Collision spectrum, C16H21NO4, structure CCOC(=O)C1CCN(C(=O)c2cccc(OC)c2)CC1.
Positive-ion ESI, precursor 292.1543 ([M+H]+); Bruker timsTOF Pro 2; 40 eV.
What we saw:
77.040 = 27
79.056 = 3
92.027 = 13
107.050 = 66
135.045 = 100
